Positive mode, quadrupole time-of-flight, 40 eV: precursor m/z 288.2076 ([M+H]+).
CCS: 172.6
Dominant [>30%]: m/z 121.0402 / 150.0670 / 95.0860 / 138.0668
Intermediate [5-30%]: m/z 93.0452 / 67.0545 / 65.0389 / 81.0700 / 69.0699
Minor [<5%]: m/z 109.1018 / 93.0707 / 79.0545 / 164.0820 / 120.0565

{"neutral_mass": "287.1998", "precursor_ion": "C17H26N3O+", "fragments": "150.0670 C7H8N3O+, 138.0668 C6H8N3O+, 121.0402 C6H5N2O+, 95.0860 C7H11+, 93.0452 C5H5N2+", "formula": "C17H25N3O", "rdbe": "7", "groups": "amide", "smiles": "CC(C)C1N(C(=O)c2ccc(C)nn2)CC12CCCCC2"}
